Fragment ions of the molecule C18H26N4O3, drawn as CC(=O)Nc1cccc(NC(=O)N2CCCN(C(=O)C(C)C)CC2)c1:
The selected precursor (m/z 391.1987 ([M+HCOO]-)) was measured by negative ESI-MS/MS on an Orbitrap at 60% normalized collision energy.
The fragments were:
strong (>30%): 70.0657 [C4H8N-] 86.0606 [C4H8NO-] 133.0402 [C7H5N2O-] 175.0507 [C9H7N2O2-]
medium (5-30%): 41.9981 [CNO-] 44.9977
weak (<5%): 68.0501 [C4H6N-]
